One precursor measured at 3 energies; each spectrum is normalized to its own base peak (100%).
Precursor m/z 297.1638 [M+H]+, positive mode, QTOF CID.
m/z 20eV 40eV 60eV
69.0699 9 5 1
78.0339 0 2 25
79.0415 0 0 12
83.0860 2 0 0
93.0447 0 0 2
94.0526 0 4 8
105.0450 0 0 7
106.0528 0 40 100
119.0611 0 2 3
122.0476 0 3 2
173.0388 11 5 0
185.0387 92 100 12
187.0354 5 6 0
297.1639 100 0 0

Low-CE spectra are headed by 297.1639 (C15H25N2O2S+); high-CE spectra are headed by 106.0528 (C6H6N2+).
Assign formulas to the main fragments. 106.0528 C6H6N2+; 79.0415 C5H5N+; 78.0339 C5H4N+
So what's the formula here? C15H24N2O2S
Output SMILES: CC(C)C1CN(c2ccc(S(C)(=O)=O)cn2)C1C(C)C
